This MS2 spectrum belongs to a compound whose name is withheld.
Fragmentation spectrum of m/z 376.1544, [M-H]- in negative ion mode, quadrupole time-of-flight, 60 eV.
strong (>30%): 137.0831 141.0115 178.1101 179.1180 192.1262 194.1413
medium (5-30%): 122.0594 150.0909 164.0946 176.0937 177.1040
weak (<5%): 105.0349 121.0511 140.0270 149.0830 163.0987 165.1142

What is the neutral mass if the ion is [M-H]-? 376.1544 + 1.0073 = 377.1617 Da.
84 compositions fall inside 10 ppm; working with C18H24ClN5O2 (-0.5 ppm; RDBE 9).
Assign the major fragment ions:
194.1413 C9H16N5-, loss of C9H7ClO2
192.1262 C9H14N5-, loss of C9H9ClO2
178.1101 C8H12N5-, loss of C10H11ClO2
141.0115 C7H6ClO-, loss of C11H17N5O
137.0831 C6H9N4-, loss of C12H14ClNO2
Fragment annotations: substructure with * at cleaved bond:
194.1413 *N1CCC(c2nc(N(C)C)n[nH]2)CC1
192.1262 *N1CCC(c2nc(N(C)C)n[nH]2)CC1
141.0115 *Oc1ccc(Cl)cc1C
The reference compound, Cc1cc(Cl)ccc1OCC(=O)N1CCC(c2nc(N(C)C)n[nH]2)CC1, has the formula C18H24ClN5O2.
